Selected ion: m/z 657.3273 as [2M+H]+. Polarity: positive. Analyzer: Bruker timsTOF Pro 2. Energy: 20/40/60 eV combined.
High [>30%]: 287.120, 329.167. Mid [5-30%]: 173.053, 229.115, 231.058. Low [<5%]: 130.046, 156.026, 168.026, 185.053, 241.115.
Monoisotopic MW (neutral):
328.1598
Best-fit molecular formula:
C16H22F2N2O3
Give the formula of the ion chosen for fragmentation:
C32H45F4N4O6+
Which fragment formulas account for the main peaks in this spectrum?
329.167 C16H23F2N2O3+; 287.120 C13H17F2N2O3+; 231.058 C9H9F2N2O3+; 229.115 C11H15F2N2O+; 173.053 C7H7F2N2O+
Suggested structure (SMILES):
CC(C)CNC(=O)c1cc(F)c(NC(=O)COC(C)C)c(F)c1
